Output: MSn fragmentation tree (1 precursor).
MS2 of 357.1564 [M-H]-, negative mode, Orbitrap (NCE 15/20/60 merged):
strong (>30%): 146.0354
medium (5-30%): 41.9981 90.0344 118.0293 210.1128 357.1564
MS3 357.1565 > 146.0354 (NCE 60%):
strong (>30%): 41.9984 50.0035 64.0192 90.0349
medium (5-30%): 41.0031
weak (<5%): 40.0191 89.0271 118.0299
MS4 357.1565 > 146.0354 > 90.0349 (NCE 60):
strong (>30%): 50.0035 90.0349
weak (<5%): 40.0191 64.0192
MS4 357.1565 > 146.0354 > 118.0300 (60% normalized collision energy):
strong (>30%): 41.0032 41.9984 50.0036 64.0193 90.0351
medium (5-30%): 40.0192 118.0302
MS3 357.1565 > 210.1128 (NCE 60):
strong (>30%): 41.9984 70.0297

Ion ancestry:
C18H21N4O4- -(C11H17NO3)-> C7H4N3O- -(CN2O)-> C6H4N-
C18H21N4O4- -(C11H17NO3)-> C7H4N3O- -(N2)-> C7H4NO-
C18H21N4O4- -(C7H5N3O)-> C11H16NO3-
formula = C18H22N4O4
smiles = C(CC1CCCN(C(=O)CCn2nnc3ccccc3c2=O)C1)C(=O)O
